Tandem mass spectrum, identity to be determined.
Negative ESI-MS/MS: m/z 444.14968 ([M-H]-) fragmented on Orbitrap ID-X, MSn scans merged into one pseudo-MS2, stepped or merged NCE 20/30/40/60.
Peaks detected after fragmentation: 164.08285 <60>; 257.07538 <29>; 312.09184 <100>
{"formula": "C24H23N5O2S", "smiles": "Cc1cccc(CC(=O)Nc2cc(-c3cccs3)nn2-c2nc(=O)c3c([nH]2)CCCC3)c1"}
